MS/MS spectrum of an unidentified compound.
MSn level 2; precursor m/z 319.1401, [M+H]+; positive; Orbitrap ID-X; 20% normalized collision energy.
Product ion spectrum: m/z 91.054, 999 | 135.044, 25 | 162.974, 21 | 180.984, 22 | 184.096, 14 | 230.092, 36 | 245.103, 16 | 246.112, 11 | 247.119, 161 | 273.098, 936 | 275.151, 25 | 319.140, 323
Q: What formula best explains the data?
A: C15H18N4O4
Q: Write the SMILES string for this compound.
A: CCOC(=O)N(C)c1c(N)n(Cc2ccccc2)c(=O)[nH]c1=O
